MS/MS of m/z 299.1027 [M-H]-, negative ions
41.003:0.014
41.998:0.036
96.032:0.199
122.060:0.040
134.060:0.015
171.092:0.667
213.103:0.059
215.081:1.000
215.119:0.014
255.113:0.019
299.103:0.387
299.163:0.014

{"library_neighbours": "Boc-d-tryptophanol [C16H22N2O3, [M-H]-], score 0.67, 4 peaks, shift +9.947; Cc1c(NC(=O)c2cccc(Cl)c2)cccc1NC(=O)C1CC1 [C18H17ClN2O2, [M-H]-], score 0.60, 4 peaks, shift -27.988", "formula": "C16H16N2O4", "smiles": "CC(=NNC(=O)c1cccc(C)c1)c1c(O)cc(C)oc1=O", "instrument": "Orbitrap ID-X", "collision_energy": "NCE 20/30/60 merged"}
